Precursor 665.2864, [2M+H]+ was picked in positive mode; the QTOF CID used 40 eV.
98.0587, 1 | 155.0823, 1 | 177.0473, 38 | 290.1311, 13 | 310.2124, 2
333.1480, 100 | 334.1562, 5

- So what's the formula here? C15H17FN6O2
- Which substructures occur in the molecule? amide; lactam; benzene ring; piperazine; aryl fluoride
- Molecular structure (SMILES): c1(-n2nnnc2C)ccc(C(=O)N2CC(=O)NCC2(C)C)c(F)c1
